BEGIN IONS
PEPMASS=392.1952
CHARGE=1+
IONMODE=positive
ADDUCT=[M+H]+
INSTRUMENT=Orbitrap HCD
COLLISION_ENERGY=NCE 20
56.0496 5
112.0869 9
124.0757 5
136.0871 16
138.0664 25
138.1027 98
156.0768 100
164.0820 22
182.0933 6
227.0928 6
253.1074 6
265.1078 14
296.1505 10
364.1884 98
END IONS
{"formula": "C19H21N9O", "fragments": "296.1505 C16H18N5O+, 265.1078 C15H13N4O+, 227.0928 C12H11N4O+, 124.0757 C7H10NO+, 56.0496 C3H6N+", "smiles": "C1(C(=O)Nc2cccc(-c3n[nH]c(C4CC4)n3)c2)=C(C)N(C)c2nnnn2C1C"}
